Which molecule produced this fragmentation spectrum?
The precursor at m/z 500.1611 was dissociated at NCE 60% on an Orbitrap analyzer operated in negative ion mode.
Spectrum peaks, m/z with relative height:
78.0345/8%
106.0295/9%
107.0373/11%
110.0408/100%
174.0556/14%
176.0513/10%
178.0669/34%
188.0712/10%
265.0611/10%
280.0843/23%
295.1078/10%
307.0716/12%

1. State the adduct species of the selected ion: [M-H]-
2. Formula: C28H24FN3O5
3. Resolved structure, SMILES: COc1cc2nccc(Oc3ccc(NC(=O)C4(C(=O)Nc5ccc(F)cc5)CC4)cc3)c2cc1OC
4. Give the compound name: Cabozantinib
